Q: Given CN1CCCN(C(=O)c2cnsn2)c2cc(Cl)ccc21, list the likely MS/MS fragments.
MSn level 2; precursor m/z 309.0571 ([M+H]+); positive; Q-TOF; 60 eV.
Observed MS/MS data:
mass|intensity|Ion
126.011|0.11|C6H5ClN+
164.026|0.17|C9H7ClN+
165.023|0.12|C6H5N4S+
167.038|1.00|C8H8ClN2+
178.042|0.09|C10H9ClN+
179.038|0.09|C9H8ClN2+
